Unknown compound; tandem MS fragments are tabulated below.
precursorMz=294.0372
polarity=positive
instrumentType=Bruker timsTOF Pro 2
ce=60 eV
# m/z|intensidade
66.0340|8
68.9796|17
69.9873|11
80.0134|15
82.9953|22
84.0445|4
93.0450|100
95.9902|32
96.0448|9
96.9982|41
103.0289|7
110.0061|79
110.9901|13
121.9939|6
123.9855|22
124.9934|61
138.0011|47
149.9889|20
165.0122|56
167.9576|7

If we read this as [M+H]+, the neutral should be 294.0372 - 1.0073 = 293.0299 Da.
Mass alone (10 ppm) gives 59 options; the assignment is C12H11N3O2S2, error +2.2 ppm, RDBE 9.
Can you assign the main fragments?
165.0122 C7H5N2OS+, loss of C5H7NOS
149.9889 C6H2N2OS+, loss of C6H10NOS
110.0061 C5H4NS+, loss of C7H8N2O2S
96.9982 C4H3NS+, loss of C8H9N2O2S
95.9902 C4H2NS+, loss of C8H10N2O2S
Rough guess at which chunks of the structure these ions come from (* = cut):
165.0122 *c1nc2sccc2c(=O)n1C
149.9889 *c1nc2sccc2c(=O)n1*
Taken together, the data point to Cc1cc(CSc2nc3sccc3c(=O)n2C)no1 (C12H11N3O2S2).
